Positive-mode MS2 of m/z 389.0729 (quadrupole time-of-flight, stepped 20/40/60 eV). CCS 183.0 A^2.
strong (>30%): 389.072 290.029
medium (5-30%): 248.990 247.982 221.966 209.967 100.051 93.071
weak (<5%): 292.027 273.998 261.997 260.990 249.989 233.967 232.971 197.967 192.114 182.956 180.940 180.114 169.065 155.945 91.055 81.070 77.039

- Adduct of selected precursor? [M+H]+
- What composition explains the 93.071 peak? C7H9+
- Proposed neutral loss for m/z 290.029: C3H5N3O
- From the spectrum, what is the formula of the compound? C16H17BrN6O
- Inferred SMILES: Cn1c(C2C(C3CC3)CCN2c2ncc(Br)cc2C#N)n[nH]c1=O
